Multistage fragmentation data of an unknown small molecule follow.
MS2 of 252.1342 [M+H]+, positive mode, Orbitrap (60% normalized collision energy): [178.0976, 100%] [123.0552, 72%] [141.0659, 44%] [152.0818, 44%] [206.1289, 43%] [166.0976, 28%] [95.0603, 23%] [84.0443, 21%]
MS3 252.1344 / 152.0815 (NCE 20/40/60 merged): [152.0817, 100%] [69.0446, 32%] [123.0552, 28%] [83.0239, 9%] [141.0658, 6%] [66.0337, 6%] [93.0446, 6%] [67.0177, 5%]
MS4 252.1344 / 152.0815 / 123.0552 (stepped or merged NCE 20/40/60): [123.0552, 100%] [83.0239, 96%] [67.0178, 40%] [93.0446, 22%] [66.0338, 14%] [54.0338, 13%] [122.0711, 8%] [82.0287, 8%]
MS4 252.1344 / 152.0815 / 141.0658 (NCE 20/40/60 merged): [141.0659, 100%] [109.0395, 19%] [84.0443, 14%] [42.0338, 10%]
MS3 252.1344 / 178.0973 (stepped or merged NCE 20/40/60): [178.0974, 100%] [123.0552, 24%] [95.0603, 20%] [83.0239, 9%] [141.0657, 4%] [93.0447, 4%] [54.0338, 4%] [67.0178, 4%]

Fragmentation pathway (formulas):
C12H18N3O3+, minus C5H8O2 gives C7H10N3O+, minus CH3N gives C6H7N2O+
C12H18N3O3+, minus C3H6O2 gives C9H12N3O+
formula: C12H17N3O3
smiles: COc1cc(C)nc(N2CCCC(C(=O)O)C2)n1
